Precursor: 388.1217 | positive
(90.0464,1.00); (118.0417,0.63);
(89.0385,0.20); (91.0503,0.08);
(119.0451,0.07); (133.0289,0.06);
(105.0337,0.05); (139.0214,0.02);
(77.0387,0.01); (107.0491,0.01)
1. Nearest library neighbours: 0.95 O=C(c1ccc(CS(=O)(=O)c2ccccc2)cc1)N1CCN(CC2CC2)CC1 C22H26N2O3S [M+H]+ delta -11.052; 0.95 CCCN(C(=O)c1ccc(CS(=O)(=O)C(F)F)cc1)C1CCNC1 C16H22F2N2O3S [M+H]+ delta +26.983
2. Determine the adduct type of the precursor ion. [M+H]+
3. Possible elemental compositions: C20H21NO5S (+1.0 ppm), C23H18ClN3O (+1.5 ppm), C15H19ClF5N3O (+1.9 ppm), C21H22FNOS2 (+4.5 ppm); 128 CHNOPSFCl formulas within 10 ppm
4. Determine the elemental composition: C20H21NO5S
5. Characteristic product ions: 105.0337 = benzoyl
6. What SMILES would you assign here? O=C(c1ccc(CS(=O)(=O)c2ccc(C)cc2)cc1)N1CCCC1C(=O)O
7. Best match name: 1-{4-[(4-methylbenzenesulfonyl)methyl]benzoyl}pyrrolidine-2-carboxylic acid
8. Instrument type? Bruker timsTOF Pro 2
9. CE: 60 eV
10. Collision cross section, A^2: 190.7
